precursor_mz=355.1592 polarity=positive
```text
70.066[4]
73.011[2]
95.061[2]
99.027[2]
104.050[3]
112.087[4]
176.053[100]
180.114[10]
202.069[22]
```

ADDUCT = [M+H]+
NEUTRAL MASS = 354.1514
FORMULA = C19H22N4OS
PRECURSOR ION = C19H23N4OS+
SMILES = Cc1nc(-c2ccccc2)sc1C(C)N(C)Cc1noc(C2CC2)n1
INSTRUMENT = Bruker timsTOF Pro 2
COLLISION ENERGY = 40 eV
CCS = 188.5
